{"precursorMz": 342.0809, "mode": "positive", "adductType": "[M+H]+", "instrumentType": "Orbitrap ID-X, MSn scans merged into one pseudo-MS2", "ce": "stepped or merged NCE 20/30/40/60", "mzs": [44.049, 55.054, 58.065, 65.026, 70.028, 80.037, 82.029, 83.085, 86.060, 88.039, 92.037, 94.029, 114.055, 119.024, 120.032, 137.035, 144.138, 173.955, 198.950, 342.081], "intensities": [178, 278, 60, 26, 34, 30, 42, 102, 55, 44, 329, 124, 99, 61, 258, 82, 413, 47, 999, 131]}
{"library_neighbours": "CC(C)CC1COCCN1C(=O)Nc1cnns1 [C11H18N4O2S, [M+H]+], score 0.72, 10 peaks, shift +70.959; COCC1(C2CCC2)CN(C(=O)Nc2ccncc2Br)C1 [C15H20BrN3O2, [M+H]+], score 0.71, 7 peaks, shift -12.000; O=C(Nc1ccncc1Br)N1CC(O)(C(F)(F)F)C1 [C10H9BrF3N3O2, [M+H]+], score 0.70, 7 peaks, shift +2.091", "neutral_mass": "341.0739", "formula": "C14H20BrN3O2", "smiles": "CC(C)CC1COCCN1C(=O)Nc1ccncc1Br"}
